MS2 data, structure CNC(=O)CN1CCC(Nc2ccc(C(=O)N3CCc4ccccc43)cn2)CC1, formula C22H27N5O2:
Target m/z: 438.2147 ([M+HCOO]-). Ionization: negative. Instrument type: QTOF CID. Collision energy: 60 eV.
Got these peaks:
30-100%: 116.050 [C8H6N-]	118.067 [C8H8N-]	238.098 [C14H12N3O-] | 5-30%: 92.038 [C5H4N2-]	120.034	121.042 [C6H5N2O-]	333.172 [C20H21N4O-]
CCS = 219.9
